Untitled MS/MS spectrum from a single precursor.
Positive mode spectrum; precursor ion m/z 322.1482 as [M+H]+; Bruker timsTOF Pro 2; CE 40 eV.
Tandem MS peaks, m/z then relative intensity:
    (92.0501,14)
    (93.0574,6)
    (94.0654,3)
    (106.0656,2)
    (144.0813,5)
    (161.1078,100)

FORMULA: C15H17F2N5O
SMILES: O=C(Nc1cnn(C(F)F)c1)C1CCCN1Cc1ccccn1
